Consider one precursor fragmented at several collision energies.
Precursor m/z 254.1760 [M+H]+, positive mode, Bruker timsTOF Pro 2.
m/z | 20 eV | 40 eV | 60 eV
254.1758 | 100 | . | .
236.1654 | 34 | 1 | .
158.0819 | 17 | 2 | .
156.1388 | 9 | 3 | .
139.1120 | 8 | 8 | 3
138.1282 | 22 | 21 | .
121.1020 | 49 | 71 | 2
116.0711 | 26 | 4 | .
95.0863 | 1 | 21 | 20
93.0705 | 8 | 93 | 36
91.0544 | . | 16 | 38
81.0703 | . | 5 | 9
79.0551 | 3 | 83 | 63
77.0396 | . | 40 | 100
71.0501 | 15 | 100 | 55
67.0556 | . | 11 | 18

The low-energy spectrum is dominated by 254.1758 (C14H24NO3+), the high-energy spectrum by 77.0396 (C6H5+).
fragments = 236.1654 C14H22NO2+, 158.0819 C7H12NO3+, 138.1282 C9H16N+, 121.1020 C9H13+, 116.0711 C5H10NO2+, 95.0863 C7H11+, 93.0705 C7H9+, 91.0544 C7H7+
formula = C14H23NO3
smiles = O=C(NCC1CC2CCCCC2O1)C1CCCO1
